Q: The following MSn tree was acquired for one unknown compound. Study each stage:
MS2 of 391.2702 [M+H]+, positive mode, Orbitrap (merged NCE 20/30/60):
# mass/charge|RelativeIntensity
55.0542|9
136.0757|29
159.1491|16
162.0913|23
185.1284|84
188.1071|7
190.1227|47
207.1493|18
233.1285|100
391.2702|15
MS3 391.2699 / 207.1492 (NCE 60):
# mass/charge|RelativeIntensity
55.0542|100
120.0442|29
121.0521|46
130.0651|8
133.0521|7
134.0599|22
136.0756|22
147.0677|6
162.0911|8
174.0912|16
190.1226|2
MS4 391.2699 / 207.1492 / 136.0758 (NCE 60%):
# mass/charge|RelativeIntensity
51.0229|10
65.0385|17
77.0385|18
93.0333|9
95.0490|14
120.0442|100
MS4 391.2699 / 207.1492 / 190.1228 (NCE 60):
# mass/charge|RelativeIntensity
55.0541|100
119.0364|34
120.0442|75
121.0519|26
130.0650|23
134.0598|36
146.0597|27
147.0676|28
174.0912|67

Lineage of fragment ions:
C21H35N4O3+, minus C9H16N2O2 gives C12H19N2O+, minus C4H9N gives C8H10NO+
C21H35N4O3+, minus C9H16N2O2 gives C12H19N2O+, minus H3N gives C12H16NO+
Empirical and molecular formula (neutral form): C21H34N4O3. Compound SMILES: COc1ccccc1N1CCC(NC(=O)NCCN2CCOC(C)(C)C2)CC1.
